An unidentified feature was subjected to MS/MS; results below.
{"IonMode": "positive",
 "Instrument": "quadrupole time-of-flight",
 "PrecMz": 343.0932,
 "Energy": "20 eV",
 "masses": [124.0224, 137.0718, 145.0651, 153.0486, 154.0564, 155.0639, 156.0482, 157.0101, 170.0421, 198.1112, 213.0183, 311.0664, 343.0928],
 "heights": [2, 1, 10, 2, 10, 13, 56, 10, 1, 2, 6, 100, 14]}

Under [M+H]+, neutral M equals 343.0932 - 1.0073 = 342.0859 Da.
Formula: C15H16F2N2O3S, +2.8 ppm, RDBE 8 (one of 105 candidates at 10 ppm).
Main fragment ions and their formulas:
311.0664 C14H13F2N2O2S+, loss of methanol (CH4O)
157.0101 C7H3F2O2+, loss of C8H14N2OS
156.0482 C7H10NOS+, loss of C8H7F2NO2
155.0639 C7H11N2S+, loss of C8H6F2O3
154.0564 C7H10N2S+, loss of C8H7F2O3
Likely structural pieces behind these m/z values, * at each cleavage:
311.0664 *C(C)c1nc(CN(C)C(=O)c2cc(F)c(O)c(F)c2)cs1
157.0101 *C(=O)c1cc(F)c(O)c(F)c1
156.0482 *Cc1csc(C(C)OC)n1
155.0639 *C(C)c1nc(CN(*)C)cs1
The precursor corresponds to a C15H16F2N2O3S species with structure COC(C)c1nc(CN(C)C(=O)c2cc(F)c(O)c(F)c2)cs1.
Stereo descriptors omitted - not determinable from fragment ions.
